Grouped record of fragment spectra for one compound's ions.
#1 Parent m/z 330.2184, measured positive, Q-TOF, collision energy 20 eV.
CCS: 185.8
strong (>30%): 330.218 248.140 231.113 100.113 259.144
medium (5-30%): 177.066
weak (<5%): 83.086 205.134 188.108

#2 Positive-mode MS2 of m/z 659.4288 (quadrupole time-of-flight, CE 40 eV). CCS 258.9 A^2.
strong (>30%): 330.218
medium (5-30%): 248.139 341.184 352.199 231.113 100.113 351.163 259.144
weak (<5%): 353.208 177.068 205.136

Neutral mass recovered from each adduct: 329.2111 from 330.2184 as [M+H]+, 329.2108 from 659.4288 as [2M+H]+.
Provide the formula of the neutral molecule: C19H27N3O2
Main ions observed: from the [M+H]+ precursor, 259.144 C15H19N2O2+; 248.140 C13H18N3O2+; 231.113 C13H15N2O2+; 177.066 C9H9N2O2+; 100.113 C6H14N+
Candidate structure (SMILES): c1cc(CNC(=O)NC2CCCCC2)cc(C(=O)N2CCCC2)c1
What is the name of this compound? 1-cyclohexyl-3-{[3-(pyrrolidine-1-carbonyl)phenyl]methyl}urea
